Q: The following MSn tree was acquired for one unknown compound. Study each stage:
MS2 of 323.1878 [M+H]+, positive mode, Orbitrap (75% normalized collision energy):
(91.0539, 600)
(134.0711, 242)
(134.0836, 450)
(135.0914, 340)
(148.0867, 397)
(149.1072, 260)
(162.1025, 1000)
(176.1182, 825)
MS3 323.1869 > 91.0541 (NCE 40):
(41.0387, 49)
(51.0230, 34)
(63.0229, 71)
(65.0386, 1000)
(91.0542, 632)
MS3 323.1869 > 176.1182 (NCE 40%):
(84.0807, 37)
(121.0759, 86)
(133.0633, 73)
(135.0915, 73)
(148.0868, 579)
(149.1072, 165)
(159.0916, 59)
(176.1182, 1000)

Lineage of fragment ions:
C19H23N4O+ -(C12H16N4O)-> C7H7+
C19H23N4O+ -(C9H9NO)-> C10H14N3+
FORMULA: C19H22N4O
SMILES: O=C1CN(c2ncnc3c2CCCC3)CCN1Cc1ccccc1
